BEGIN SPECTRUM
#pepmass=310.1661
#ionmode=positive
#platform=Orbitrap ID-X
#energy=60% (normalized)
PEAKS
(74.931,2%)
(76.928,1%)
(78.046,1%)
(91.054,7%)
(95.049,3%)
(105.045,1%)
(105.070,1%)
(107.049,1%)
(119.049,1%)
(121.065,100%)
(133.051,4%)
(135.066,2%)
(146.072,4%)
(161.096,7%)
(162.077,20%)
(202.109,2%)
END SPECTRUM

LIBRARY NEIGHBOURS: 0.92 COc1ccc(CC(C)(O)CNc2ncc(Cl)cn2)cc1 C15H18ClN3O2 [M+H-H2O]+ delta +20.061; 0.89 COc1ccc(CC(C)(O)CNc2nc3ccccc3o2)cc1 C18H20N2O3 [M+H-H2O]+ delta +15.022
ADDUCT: [M+H-H2O]+
NEUTRAL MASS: 327.1695
CANDIDATE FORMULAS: C13H26FNO7 (+0.2 ppm), C17H21N5O2 (-0.4 ppm), C9H23ClFN9O (-1.3 ppm), C14H25ClF3N3 (+1.5 ppm); 14 CHNOPSFCl formulas within 5 ppm
FORMULA: C17H21N5O2
FRAGMENTS: 162.077 C7H8N5+; 161.096 C11H13O+; 146.072 C10H10O+; 133.051 C6H5N4+; 121.065 C8H9O+; 91.054 C7H7+
DIAGNOSTIC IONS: 121.065 = methoxybenzyl; 91.054 = benzyl/tropylium
RDBE: 10
GROUPS: alcohol, methoxy, benzene ring, imidazole, pyrimidine
SMILES: c1(CC(C)(O)CNc2ncnc3c2ncn3C)ccc(OC)cc1
